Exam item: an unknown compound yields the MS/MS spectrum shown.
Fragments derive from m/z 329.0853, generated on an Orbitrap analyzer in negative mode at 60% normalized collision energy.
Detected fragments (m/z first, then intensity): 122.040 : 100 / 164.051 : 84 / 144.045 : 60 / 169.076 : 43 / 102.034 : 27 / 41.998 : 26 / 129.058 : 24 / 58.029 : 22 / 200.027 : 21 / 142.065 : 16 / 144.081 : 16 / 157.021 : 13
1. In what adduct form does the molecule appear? [M-H]-
2. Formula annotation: C18H16ClFN2O
3. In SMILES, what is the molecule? O=C(CCc1ccc2[nH]ccc2c1)NCc1ccc(F)c(Cl)c1
4. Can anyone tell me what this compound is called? N-[(3-CHLORO-4-FLUOROPHENYL)METHYL]-3-(1H-INDOL-5-YL)PROPANAMIDE
